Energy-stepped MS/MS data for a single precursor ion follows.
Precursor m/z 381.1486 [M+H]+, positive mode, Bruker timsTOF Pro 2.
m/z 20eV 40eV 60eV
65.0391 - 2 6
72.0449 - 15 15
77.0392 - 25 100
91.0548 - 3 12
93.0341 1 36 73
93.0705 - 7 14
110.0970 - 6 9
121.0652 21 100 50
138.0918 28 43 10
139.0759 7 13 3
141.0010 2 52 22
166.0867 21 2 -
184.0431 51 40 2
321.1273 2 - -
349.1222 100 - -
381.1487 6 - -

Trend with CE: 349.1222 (C17H21N2O4S+) dominant early, 77.0392 (C6H5+) dominant late.
FRAGMENTS	349.1222 C17H21N2O4S+; 184.0431 C8H10NO2S+; 166.0867 C9H12NO2+; 141.0010 C6H5O2S+; 139.0759 C8H11O2+; 138.0918 C8H12NO+; 121.0652 C8H9O+; 93.0705 C7H9+
FORMULA	C18H24N2O5S
SMILES	COC(=O)C1C2CCC(C2)C1NC(=O)C(C)NS(=O)(=O)c1ccccc1
